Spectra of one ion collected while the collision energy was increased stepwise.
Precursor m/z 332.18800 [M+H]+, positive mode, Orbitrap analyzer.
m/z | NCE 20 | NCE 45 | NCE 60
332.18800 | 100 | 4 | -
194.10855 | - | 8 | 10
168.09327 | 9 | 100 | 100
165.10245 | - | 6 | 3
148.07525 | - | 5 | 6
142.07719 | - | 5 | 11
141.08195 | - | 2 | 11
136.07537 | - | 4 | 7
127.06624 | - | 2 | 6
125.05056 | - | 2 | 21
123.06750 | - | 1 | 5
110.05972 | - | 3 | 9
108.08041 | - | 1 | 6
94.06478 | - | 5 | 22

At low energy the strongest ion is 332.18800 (C17H23FN5O+), but at high energy 168.09327 (C8H11FN3+) outgrows it.
1. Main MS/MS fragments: 194.10855 C10H13FN3+; 168.09327 C8H11FN3+; 142.07719 C6H9FN3+; 125.05056 C6H6FN2+; 94.06478 C6H8N+
2. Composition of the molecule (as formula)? C17H22FN5O
3. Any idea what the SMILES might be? Cc1nc(C)c(F)c(N2CCN(Cc3ccn(C)c(=O)c3)CC2)n1
4. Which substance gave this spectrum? 4-{[4-(5-fluoro-2,6-dimethylpyrimidin-4-yl)piperazin-1-yl]methyl}-1-methyl-1,2-dihydropyridin-2-one
